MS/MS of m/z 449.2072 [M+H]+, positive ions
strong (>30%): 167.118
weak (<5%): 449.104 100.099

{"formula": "C26H28N2O5", "fragments": "167.118 C9H15N2O+", "smiles": "Cc1cc(C)cc(Oc2coc3cc(OCC(O)Cn4nc(C)c(C)c4C)ccc3c2=O)c1", "instrument": "Orbitrap ID-X", "collision_energy": "NCE 30"}
